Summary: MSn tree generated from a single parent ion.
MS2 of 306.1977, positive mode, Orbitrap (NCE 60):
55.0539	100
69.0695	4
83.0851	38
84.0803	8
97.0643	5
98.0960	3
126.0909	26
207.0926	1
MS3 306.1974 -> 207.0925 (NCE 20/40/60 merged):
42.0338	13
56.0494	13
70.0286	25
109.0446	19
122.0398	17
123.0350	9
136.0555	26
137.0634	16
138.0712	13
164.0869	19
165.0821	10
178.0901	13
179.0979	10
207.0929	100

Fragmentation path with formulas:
C17H25FN3O+ -(C6H13N)-> C11H12FN2O+
- What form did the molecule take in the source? [M+H]+
- Identify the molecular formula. C17H24FN3O
- Canonical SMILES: CC1CCN(C(=O)N2CCN(c3ccc(F)cc3)CC2)CC1
